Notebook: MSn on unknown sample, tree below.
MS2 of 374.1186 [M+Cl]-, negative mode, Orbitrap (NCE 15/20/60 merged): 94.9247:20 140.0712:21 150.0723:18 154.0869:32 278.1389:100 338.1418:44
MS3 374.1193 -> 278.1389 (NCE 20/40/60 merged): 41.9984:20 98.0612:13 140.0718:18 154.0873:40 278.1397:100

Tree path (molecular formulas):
C18H18ClFN5O- -(C2H2ClFO)-> C16H16N5-
Which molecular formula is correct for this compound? C18H18FN5O
Which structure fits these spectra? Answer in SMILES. Cn1cc(-c2nn(C)cc2C(=O)Nc2ccc(F)c(C3CC3)c2)cn1
